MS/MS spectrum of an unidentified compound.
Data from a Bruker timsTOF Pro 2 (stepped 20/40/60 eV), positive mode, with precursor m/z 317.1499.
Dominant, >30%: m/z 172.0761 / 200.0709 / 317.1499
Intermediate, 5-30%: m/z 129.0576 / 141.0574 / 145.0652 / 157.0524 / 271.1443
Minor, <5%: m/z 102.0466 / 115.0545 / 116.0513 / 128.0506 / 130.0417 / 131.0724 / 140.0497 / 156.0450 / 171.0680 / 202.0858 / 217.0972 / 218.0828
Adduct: [M+H]+
Neutral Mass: 316.1423
Precursor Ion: C17H21N2O4+
Fragments: 271.1443 C16H19N2O2+, 200.0709 C12H10NO2+, 172.0761 C11H10NO+, 157.0524 C10H7NO+, 129.0576 C9H7N+
Neutral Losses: CH2O2 (formic acid (or H2O + CO)) to 271.1443
Formula: C17H20N2O4
Rdbe: 9
Groups: carboxylic acid; amide; methoxy; benzene ring; pyridine
Smiles: COc1ccc2cc(C(=O)NC(C(=O)O)C(C)C)c(C)nc2c1
